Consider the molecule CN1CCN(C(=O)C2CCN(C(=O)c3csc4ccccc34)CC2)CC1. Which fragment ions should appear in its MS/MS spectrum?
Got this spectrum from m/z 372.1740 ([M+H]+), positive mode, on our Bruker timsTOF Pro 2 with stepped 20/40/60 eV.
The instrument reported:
161.0067[100%] [C9H5OS+]
372.1758[64%] [C20H26N3O2S+]
133.0117[16%] [C8H5S+]
89.0397[7%]
101.1082[4%] [C5H13N2+]
272.0745[2%] [C15H14NO2S+]
Collision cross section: 184.2
